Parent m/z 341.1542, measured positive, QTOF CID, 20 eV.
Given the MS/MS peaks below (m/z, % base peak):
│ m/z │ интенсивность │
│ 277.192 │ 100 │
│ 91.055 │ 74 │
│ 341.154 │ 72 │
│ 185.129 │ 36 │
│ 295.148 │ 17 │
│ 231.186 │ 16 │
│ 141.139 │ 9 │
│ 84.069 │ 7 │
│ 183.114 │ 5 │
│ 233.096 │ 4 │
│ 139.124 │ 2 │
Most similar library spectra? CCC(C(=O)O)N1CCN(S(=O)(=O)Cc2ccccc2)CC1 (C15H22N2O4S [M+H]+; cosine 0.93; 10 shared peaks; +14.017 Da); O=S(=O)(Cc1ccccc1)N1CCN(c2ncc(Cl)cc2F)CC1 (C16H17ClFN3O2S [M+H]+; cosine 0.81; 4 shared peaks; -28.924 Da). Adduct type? [M+H]+. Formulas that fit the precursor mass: C16H22ClFN4O (+0.9 ppm), C16H24N2O4S (+3.7 ppm), C19H21ClN4 (+4.3 ppm), C21H24O2S (-8.2 ppm), C16H27ClF2OS (+8.8 ppm); 57 CHNOPSFCl formulas within 10 ppm. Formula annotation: C16H24N2O4S. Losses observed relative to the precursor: CH2O2 (formic acid (or H2O + CO)) to 295.148. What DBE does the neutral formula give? 6. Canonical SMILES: CCCC(C(=O)O)N1CCN(S(=O)(=O)Cc2ccccc2)CC1. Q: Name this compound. 2-(4-phenylmethanesulfonylpiperazin-1-yl)pentanoic acid.
